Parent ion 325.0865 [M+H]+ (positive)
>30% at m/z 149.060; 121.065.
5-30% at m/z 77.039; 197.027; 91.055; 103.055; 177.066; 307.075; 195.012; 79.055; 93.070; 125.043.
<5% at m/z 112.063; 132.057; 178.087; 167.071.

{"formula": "C14H16N2O5S", "fragments": "149.060 C9H9O2+, 121.065 C8H9O+, 77.039 C6H5+", "diagnostic_ions": "77.039 = phenyl", "smiles": "c1(NS(=O)(=O)c2cc(C(=O)O)cc(C)c2C)cnoc1CC", "name": "3-[(5-ethyl-1,2-oxazol-4-yl)sulfamoyl]-4,5-dimethylbenzoic acid", "instrument": "Bruker timsTOF Pro 2", "collision_energy": "stepped 20/40/60 eV", "ccs": "174.9"}
